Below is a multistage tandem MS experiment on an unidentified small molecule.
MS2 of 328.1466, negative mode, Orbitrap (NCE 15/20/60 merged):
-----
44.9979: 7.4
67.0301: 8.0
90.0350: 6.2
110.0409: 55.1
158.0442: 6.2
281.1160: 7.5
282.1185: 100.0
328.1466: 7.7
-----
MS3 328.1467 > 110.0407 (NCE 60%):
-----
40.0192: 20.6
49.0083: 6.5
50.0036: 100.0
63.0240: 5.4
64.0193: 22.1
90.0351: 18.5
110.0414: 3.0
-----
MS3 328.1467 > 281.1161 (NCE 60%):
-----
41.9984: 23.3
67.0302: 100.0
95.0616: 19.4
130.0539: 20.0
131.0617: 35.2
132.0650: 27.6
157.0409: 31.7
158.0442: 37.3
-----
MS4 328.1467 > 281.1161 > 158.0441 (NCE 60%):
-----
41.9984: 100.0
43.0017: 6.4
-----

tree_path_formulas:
C18H19FN3O2- -(C12H14N2O2)-> C6H5FN-
C18H19FN3O2- -(C2H4F)-> C16H15N3O2-
Adduct	[M-H]-
Formula	C18H20FN3O2
Smiles	COc1ccccc1N1CCC(NC(=O)Nc2cccc(F)c2)C1
